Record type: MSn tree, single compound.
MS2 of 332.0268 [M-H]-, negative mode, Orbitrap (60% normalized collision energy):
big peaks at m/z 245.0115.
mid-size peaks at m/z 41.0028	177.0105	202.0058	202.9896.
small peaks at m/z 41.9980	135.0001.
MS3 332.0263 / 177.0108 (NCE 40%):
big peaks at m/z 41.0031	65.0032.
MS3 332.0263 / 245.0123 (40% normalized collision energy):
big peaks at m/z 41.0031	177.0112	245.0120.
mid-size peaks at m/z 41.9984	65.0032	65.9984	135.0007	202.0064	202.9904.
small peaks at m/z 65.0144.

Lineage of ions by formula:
C15H11ClN3O2S-, minus C5H5N3OS gives C10H6ClO-
{"formula": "C15H12ClN3O2S", "smiles": "CCc1nnc(NC(=O)c2ccc(-c3ccccc3Cl)o2)s1"}
